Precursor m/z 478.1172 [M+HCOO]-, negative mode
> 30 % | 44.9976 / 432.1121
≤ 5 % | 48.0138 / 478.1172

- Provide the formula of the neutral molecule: C24H20ClN3O3
- Annotate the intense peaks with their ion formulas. 432.1121 C24H19ClN3O3-, 44.9976 CHO2-
- Annotated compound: N-[(2H-1,3-BENZODIOXOL-5-YL)METHYL]-3-[2-(4-CHLOROPHENYL)IMIDAZO[1,2-A]PYRIDIN-3-YL]PROPANAMIDE
- Annotation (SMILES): O=C(CCc1c(-c2ccc(Cl)cc2)nc2ccccn12)NCc1ccc2c(c1)OCO2
- MS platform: Orbitrap ID-X
- CE: NCE 15%
